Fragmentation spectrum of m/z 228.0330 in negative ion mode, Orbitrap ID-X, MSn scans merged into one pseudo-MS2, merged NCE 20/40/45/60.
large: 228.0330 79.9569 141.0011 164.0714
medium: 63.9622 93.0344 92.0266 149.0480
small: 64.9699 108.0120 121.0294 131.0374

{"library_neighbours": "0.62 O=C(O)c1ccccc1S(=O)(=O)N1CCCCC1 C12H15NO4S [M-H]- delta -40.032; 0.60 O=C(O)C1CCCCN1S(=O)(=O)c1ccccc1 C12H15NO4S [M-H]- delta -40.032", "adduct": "[M-H]-", "formula": "C9H11NO4S", "fragments": "141.0011 C6H5O2S-, 108.0120 C2H6NO2S-, 93.0344 C6H5O-, 92.0266 C6H4O-, 79.9569 O3S-, 64.9699 HO2S-, 63.9622 O2S-", "smiles": "CN(C)S(=O)(=O)c1ccccc1C(=O)O", "name": "2-(dimethylsulfamoyl)benzoic acid"}
